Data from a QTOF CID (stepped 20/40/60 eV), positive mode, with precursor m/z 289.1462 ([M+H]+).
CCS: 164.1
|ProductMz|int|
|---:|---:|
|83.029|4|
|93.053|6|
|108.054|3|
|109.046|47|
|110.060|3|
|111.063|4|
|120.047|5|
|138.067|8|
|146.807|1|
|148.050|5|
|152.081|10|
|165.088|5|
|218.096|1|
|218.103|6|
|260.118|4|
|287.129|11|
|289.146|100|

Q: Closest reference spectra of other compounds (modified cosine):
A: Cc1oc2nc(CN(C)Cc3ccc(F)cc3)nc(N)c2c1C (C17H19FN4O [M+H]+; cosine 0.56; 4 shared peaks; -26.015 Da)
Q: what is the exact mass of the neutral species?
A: 288.1386
Q: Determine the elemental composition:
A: C15H17FN4O
Q: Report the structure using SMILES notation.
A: Nc1nc(O)cc(C2CCN(Cc3cccc(F)c3)C2)n1
